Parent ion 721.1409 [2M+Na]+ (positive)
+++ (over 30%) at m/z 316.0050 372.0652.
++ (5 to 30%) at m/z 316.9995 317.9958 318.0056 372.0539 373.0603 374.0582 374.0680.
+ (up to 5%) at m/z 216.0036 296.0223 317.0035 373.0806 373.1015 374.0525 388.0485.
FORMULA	C15H16ClN5OS
INSTRUMENT	Bruker timsTOF Pro 2
COLLISION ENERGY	60 eV
CCS	246.1
